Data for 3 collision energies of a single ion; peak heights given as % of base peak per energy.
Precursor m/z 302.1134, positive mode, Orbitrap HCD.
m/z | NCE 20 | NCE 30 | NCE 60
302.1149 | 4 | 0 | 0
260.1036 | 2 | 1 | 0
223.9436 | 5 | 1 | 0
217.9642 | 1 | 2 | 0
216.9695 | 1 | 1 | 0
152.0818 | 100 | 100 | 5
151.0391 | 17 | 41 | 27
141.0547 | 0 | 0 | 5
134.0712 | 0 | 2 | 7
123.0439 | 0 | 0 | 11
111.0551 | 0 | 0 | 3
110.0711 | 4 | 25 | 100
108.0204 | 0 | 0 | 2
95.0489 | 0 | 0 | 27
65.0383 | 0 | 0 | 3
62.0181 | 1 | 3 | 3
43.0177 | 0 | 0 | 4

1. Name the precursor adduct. [M+H]+
2. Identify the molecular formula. C15H15N3O4
3. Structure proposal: c1ccnc(Oc2ccc(OC)cc2C(N)=O)c1NC(C)=O
